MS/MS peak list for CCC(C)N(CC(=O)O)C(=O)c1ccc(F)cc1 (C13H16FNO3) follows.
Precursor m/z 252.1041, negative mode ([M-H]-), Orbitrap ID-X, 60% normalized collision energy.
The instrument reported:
41.9981 (4, CNO-), 93.0340 (6, C6H5O-), 95.0297 (100, C6H4F-), 103.0184 (7, C7H3O-), 110.0167 (2), 111.0247 (3), 120.0249 (3, C7H3FN-), 123.0246 (5, C7H4FO-), 135.0611 (2), 139.0195 (4), 149.0275 (23), 150.0353 (10), 152.0510 (5), 186.0918 (4, C12H12NO-)
